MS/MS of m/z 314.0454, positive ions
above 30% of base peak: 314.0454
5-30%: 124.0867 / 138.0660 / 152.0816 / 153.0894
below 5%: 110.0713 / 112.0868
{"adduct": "[M+H]+", "candidate_formulas": "C13H13Cl2N3O2 (-1.1 ppm), C11H17ClFNO2S2 (+2.5 ppm), C9H14ClFN3O4P (-4.2 ppm); 34 CHNOPSFCl formulas within 5 ppm", "formula": "C13H13Cl2N3O2", "precursor_ion": "C13H14Cl2N3O2+", "smiles": "Cc1cc(NC(=O)COc2ccc(Cl)cc2Cl)n(C)n1", "instrument": "Orbitrap ID-X", "collision_energy": "NCE 20"}
